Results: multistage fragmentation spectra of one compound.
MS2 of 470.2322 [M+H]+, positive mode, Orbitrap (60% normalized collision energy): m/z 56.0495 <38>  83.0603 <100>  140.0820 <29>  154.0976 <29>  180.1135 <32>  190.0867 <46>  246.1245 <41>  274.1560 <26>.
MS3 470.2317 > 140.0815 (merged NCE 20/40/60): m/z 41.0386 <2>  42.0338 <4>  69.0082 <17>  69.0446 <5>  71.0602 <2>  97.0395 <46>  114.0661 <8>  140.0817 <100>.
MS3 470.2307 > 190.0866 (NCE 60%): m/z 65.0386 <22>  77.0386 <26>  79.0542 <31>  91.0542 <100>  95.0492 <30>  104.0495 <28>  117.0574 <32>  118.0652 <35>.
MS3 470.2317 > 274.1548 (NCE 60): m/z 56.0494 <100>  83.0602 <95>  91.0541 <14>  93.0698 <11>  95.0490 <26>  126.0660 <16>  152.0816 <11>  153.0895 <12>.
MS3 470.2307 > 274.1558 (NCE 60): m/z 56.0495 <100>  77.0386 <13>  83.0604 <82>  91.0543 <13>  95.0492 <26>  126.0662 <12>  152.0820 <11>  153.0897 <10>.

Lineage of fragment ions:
C25H33ClN5O2+ -(C19H23ClN2O)-> C6H10N3O+
C25H33ClN5O2+ -(C10H13ClN2)-> C15H20N3O2+
C25H33ClN5O2+ -(C10H13ClN2)-> C15H20N3O2+
- What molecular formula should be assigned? C25H32ClN5O2
- Class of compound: Organoheterocyclic compounds > Diazinanes > Piperazines
- Identified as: nefazodone
- Inferred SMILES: CCc1nn(CCCN2CCN(c3cccc(Cl)c3)CC2)c(=O)n1CCOc1ccccc1
